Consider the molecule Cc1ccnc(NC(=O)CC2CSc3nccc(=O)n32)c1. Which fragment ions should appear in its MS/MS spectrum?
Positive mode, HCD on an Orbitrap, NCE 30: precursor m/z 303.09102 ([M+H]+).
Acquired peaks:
tall (over 30%): 195.02219 [C8H7N2O2S+] 175.08656 [C10H11N2O+] | medium (5 to 30%): 167.02737 [C7H7N2OS+] 109.07594 [C6H9N2+] 147.09160 [C9H11N2+] 303.09039 [C14H15N4O2S+] | short (up to 5%): 135.05516 [C7H7N2O+] 108.04443
